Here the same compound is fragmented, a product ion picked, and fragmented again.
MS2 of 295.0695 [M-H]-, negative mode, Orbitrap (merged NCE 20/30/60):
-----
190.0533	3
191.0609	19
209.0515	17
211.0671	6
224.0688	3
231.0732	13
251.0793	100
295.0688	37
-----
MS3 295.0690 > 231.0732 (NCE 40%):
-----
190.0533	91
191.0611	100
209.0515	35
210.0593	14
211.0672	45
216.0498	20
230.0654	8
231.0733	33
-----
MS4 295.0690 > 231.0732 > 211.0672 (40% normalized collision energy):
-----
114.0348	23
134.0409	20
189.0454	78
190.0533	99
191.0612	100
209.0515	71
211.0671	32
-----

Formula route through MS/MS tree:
C14H10F3N2O2- -(CHFO2)-> C13H9F2N2- -(FH)-> C13H8FN2-
- So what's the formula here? C14H11F3N2O2
- What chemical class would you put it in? Trifluoromethylbenzenes
- Any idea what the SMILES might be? Cc1c(Nc2ncccc2C(=O)O)cccc1C(F)(F)F
- Give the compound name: Flunixin
